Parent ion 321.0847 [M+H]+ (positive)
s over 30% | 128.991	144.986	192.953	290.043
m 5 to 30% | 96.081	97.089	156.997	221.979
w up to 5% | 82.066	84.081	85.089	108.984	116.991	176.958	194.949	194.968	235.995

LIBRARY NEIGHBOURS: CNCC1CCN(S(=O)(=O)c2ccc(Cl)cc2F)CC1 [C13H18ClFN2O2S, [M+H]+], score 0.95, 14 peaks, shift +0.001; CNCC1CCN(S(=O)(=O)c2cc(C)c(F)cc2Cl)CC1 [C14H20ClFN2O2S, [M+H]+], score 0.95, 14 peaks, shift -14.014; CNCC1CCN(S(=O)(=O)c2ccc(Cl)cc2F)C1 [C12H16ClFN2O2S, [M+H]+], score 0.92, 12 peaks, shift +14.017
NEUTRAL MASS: 320.0762
FORMULA: C13H18ClFN2O2S
PRECURSOR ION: C13H19ClFN2O2S+
FRAGMENTS: 290.043 C12H14ClFNO2S+; 221.979 C7H6ClFNO2S+; 192.953 C6H3ClFO2S+; 128.991 C6H3ClF+; 97.089 C6H11N+; 96.081 C6H10N+; 84.081 C5H10N+; 82.066 C5H8N+
NAME: {[1-(2-chloro-4-fluorobenzenesulfonyl)piperidin-4-yl]methyl}(methyl)amine
SMILES: CNCC1CCN(S(=O)(=O)c2ccc(F)cc2Cl)CC1
INSTRUMENT: Bruker timsTOF Pro 2
COLLISION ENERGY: 40 eV
CCS: 165.8
